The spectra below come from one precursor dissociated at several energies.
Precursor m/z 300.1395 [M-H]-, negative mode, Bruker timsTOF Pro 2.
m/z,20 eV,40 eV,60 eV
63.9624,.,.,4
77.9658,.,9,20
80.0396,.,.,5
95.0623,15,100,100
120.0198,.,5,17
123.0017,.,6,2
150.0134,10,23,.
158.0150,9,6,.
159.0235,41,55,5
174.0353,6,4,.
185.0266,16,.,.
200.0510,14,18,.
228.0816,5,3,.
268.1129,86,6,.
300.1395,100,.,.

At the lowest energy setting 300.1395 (C13H22N3O3S-) is the base peak; at the highest, 95.0623 (C5H7N2-) is.
Q: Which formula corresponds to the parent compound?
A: C13H23N3O3S
Q: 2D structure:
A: CCn1cc(S(=O)(=O)NC2CC(C)(OC)C2(C)C)cn1
